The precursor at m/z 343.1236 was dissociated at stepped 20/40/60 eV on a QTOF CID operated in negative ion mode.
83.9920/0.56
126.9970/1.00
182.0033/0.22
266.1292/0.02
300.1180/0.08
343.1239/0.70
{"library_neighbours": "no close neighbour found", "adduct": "[M-H]-", "neutral_mass": "344.1307", "candidate_formulas": "C17H20N4O2S (+0.5 ppm), C12H21ClN8S (+3.0 ppm), C16H22ClF5 (-6.2 ppm), C15H19F3N4S (+7.6 ppm), C14H30ClO3PS (-9.6 ppm); 69 CHNOPSFCl formulas within 10 ppm", "formula": "C17H20N4O2S", "groups": "amide; urea; benzene ring; thiazole", "smiles": "CCC1Cc2ccccc2CN1C(=O)NCc1nc(C(N)=O)cs1"}
